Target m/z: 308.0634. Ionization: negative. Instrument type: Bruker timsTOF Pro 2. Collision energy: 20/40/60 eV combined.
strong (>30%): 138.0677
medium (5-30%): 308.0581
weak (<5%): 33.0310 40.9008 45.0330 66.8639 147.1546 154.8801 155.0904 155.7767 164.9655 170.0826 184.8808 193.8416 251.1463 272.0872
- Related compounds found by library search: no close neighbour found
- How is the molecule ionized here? [M-H]-
- Formula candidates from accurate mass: C14H16ClN3OS (+1.3 ppm), C17H9F2N3O (-2.2 ppm), C13H21Cl2NOS (-4.6 ppm), C10H14F2N3O4P (+5.4 ppm), C11H20ClN3OS2 (-9.6 ppm); 60 CHNOPSFCl formulas within 10 ppm
- Chemical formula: C14H16ClN3OS
- formula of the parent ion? C14H15ClN3OS-
- Main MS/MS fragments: 138.0677 C6H8N3O-
- Index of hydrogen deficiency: 8
- Can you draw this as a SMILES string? Cc1[nH]nc(C(=O)NC2CCCc3sc(Cl)cc32)c1C
- Putative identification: N-(2-chloro-4,5,6,7-tetrahydro-1-benzothiophen-4-yl)-4,5-dimethyl-1H-pyrazole-3-carboxamide
